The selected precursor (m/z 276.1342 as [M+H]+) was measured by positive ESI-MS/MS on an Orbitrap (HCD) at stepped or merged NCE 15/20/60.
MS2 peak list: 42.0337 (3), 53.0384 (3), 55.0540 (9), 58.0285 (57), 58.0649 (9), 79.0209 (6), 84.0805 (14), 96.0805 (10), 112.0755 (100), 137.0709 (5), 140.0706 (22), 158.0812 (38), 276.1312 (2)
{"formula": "C14H17N3O3", "smiles": "CNC(=O)C1(c2nc(-c3cc(C)oc3C)no2)CCC1"}
